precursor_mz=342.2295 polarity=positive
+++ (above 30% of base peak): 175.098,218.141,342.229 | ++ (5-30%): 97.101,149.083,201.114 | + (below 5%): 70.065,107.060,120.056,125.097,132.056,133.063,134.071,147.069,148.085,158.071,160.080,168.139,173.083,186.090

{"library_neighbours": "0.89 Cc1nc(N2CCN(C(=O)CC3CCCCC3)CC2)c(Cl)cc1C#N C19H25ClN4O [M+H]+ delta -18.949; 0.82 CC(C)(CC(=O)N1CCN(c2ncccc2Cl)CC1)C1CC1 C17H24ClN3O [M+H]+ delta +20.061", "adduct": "[M+H]+", "candidate_formulas": "C19H27N5O (+1.9 ppm), C18H32ClN3O (-3.4 ppm), C18H31NO5 (+5.9 ppm); 18 CHNOPSFCl formulas within 10 ppm", "formula": "C19H27N5O", "fragments": "218.141 C11H16N5+; 201.114 C11H13N4+; 175.098 C9H11N4+; 149.083 C7H9N4+; 134.071 C7H8N3+; 97.101 C7H13+", "smiles": "Cc1cc2c(N3CCN(C(=O)CC4CCCCC4)CC3)nccn2n1", "instrument": "Bruker timsTOF Pro 2", "collision_energy": "20/40/60 eV combined", "ccs": "182.4"}
